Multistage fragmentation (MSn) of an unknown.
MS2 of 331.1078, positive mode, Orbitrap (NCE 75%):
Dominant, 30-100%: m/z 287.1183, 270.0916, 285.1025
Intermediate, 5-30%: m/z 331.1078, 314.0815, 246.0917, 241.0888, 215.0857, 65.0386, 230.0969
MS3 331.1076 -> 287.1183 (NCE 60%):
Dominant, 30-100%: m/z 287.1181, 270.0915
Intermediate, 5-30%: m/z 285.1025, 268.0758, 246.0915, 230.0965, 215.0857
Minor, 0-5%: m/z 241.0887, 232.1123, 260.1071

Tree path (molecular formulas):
C20H15N2O3+ -(CO2)-> C19H15N2O+
How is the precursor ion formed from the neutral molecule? [M+H]+
Suggest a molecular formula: C20H14N2O3
Putative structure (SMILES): N=c1ccc2c(-c3ccccc3C(=O)O)c3ccc(N)cc3oc-2c1
What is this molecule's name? Rhodamine 110
